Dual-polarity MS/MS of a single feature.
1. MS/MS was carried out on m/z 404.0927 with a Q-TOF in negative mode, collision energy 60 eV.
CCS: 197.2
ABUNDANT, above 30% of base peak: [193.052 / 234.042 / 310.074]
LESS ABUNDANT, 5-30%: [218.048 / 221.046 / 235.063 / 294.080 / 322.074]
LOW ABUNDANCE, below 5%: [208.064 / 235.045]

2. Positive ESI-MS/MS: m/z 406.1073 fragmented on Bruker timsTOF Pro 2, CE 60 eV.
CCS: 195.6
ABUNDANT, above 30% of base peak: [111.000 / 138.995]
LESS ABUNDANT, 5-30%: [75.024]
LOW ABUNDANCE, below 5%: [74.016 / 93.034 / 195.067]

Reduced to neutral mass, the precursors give 405.1000 from 404.0927 as [M-H]-; 405.1000 from 406.1073 as [M+H]+.
Q: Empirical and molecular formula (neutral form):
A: C21H16ClN5O2
Q: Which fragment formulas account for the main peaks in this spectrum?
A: from the [M+H]+ precursor, 138.995 C7H4ClO+; 111.000 C6H4Cl+; 75.024 C6H3+; 74.016 C6H2+
Q: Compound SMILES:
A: COCCn1c(NC(=O)c2ccccc2Cl)c(C#N)c2nc3ccccc3nc21
